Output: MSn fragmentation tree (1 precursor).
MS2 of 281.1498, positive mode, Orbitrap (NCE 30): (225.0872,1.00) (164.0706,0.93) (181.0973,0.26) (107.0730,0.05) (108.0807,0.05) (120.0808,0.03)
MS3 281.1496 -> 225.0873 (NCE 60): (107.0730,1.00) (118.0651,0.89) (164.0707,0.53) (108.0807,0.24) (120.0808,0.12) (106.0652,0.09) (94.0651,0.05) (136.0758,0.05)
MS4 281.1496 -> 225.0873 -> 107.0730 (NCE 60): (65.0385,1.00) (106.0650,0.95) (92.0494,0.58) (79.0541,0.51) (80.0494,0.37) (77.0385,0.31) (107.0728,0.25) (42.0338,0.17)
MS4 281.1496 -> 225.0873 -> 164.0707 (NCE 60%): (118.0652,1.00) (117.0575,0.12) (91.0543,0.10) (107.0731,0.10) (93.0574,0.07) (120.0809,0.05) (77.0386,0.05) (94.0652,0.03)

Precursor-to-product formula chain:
C14H21N2O4+ -(C4H8)-> C10H13N2O4+ -(C3H4NO4)-> C7H9N+
C14H21N2O4+ -(C4H8)-> C10H13N2O4+ -(CH3NO2)-> C9H10NO2+
- The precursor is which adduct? [M+H]+
- Suggest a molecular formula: C14H20N2O4
- Elucidated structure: CC(C)(C)OC(=O)NC(Cc1ccnc(C)c1)C(=O)O
